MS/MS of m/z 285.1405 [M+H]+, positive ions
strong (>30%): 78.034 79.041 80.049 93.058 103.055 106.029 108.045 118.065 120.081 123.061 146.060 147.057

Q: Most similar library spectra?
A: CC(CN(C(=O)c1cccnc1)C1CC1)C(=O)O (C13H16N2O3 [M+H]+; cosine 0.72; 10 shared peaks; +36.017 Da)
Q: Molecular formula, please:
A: C17H17FN2O
Q: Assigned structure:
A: O=C(c1cccnc1)N(CCc1cccc(F)c1)C1CC1
Q: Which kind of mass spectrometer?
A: Bruker timsTOF Pro 2
Q: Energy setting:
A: 40 eV
Q: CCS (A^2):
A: 164.2
